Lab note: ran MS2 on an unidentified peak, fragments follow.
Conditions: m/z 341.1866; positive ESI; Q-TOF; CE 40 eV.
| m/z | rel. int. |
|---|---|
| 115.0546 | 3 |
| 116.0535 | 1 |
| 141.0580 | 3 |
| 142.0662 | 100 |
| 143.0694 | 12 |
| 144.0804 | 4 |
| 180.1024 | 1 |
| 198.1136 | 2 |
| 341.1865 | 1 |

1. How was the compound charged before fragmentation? [M+H]+
2. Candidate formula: C20H24N2O3
3. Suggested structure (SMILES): O=C(O)C1CCOC1C1CCN(Cc2ccc3ncccc3c2)CC1
